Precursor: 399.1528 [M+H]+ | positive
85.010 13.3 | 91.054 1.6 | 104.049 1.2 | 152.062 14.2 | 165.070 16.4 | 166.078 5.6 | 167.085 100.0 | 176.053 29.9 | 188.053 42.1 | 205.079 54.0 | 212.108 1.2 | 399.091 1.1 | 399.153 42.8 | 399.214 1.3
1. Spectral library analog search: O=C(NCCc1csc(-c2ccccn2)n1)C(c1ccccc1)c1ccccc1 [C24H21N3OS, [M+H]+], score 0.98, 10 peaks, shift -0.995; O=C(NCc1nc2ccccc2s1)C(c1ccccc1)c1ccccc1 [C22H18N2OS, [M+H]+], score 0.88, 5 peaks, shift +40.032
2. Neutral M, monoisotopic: 398.1453
3. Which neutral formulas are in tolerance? C25H22N2OS (+0.6 ppm), C10H24ClN10O3P (-0.9 ppm), C24H27ClOS (-4.0 ppm), C26H23O2P (+4.9 ppm); 75 CHNOPSFCl formulas within 5 ppm
4. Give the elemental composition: C25H22N2OS
5. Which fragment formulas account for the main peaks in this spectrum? 205.079 C11H13N2S+; 188.053 C11H10NS+; 167.085 C13H11+
6. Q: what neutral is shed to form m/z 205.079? C14H10O
7. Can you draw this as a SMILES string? O=C(NCCc1csc(-c2ccccc2)n1)C(c1ccccc1)c1ccccc1
8. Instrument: Orbitrap ID-X
9. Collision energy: stepped or merged NCE 20/30/60
